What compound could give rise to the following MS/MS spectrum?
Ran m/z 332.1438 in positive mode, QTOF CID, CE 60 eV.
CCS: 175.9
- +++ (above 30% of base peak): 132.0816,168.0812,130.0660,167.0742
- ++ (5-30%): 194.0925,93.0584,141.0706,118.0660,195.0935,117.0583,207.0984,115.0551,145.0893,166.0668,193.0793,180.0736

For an [M+H]+ ion, the uncharged species has mass 332.1438 - 1.0073 = 331.1365 Da.
Searched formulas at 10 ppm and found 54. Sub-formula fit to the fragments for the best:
C15H15F2N7 +2.5 ppm, 98%
C8H23FN7O2PS +2.9 ppm, 98%
C17H21N3O2S +3.2 ppm, 100%
C19H19F2NO2 -5.6 ppm, 94%
C10H21F3N5O2P -6.0 ppm, 91%
The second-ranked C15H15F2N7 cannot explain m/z 193.0793, whereas C17H21N3O2S assigns it as C10H13N2S+.
Fragment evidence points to C17H21N3O2S; deviation +3.2 ppm, 9 rings plus double bonds.
How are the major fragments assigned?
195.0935 C10H15N2S+, loss of C7H7NO2
167.0742 C12H9N+, loss of C5H13N2O2S
132.0816 C9H10N+, loss of C8H12N2O2S
130.0660 C9H8N+, loss of C8H14N2O2S
118.0660 C8H8N+, loss of C9H14N2O2S
117.0583 C8H7N+, loss of C9H15N2O2S
93.0584 C6H7N+, loss of C11H15N2O2S
Which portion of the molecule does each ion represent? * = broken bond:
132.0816 *c1ccc2c(c1)N(*)CCC2
130.0660 *c1ccc2c(c1)N(*)CCC2
93.0584 *Cc1ccccn1
So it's CN(C)S(=O)(=O)c1ccc2c(c1)N(Cc1ccccn1)CCC2, which fits C17H21N3O2S.
